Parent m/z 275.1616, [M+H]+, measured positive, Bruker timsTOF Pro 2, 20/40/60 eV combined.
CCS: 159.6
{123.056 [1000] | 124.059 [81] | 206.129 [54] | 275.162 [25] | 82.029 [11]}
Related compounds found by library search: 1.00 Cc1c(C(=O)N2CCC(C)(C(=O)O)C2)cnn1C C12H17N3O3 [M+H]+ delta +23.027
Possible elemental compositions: C13H18N6O (+0.4 ppm), C18H20F2 (+3.7 ppm), C12H22N2O5 (+5.3 ppm); 14 CHNOPSFCl formulas within 10 ppm
Which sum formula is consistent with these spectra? C13H18N6O
Calculated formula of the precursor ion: C13H19N6O+
Assigned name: 1-(1,5-dimethyl-1H-pyrazole-4-carbonyl)-3-(1H-1,2,3-triazol-1-yl)piperidine
Deduced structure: Cc1c(C(=O)N2CCCC(n3ccnn3)C2)cnn1C
